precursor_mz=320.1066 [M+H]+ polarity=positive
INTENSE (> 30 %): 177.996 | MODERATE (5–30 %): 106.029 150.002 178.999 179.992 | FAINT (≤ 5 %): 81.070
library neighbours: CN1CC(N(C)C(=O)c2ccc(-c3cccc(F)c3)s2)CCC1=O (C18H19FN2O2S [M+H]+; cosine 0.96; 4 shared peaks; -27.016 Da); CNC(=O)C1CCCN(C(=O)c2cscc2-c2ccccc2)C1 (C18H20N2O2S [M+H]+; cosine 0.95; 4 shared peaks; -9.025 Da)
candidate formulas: C15H17N3O3S (+0.8 ppm), C12H18FN3O4S (-2.8 ppm), C8H17F3N5O3P (-8.7 ppm); 60 CHNOPSFCl formulas within 10 ppm
formula: C15H17N3O3S
smiles: c1ccc(-c2nc(C(=O)N3CC(C(N)=O)CCC3C)cs2)o1
name: 1-[2-(furan-2-yl)-1,3-thiazole-4-carbonyl]-6-methylpiperidine-3-carboxamide
instrument: Bruker timsTOF Pro 2
collision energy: 40 eV
ccs: 168.9
